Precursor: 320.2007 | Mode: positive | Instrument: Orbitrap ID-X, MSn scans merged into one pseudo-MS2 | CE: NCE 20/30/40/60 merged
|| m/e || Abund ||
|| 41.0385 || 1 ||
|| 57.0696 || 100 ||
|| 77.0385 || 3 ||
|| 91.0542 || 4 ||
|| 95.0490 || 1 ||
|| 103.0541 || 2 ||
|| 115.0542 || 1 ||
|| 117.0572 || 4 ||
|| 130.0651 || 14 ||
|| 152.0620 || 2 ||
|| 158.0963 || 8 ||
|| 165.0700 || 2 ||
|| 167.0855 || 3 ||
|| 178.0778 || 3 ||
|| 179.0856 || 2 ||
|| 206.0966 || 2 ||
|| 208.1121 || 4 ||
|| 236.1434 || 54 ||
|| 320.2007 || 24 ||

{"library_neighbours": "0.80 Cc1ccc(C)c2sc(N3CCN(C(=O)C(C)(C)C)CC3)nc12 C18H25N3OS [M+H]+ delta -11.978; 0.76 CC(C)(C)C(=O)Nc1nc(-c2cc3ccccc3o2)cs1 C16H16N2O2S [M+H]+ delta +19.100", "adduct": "[M+H-H2O]+", "neutral_mass": "337.2042", "formula": "C22H27NO2", "smiles": "CC(C)(C)C(=O)N1CCCC1C(O)(c1ccccc1)c1ccccc1"}
